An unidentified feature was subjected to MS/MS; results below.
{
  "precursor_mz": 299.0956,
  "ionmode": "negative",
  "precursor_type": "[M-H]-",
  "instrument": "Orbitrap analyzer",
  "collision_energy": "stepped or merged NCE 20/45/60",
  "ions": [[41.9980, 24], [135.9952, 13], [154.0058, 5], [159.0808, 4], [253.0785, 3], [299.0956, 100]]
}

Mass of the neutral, [M-H]- basis: 299.0956 + 1.0073 = 300.1029 Da
Formula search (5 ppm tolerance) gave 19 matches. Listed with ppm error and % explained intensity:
C17H17ClN2O -0.2 ppm, 100%
C16H17N2O2P +0.4 ppm, 100%
C13H18FN2O3P -3.4 ppm, 100%
Same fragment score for C17H17ClN2O and C16H17N2O2P; reported formula C17H17ClN2O (error -0.2 ppm, RDBE 10).
Key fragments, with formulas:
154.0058 C7H5ClNO-, loss of C10H11N
135.9952 C7H3ClN-, loss of C10H13NO
41.9980 CNO-, loss of C16H16ClN; cyanate
Bond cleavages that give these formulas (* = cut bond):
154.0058 *NC(=O)c1cccc(Cl)c1
What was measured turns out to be c1(C)cc(C)cc(C)c1C=NNC(=O)c1cccc(Cl)c1, i.e. C17H17ClN2O.
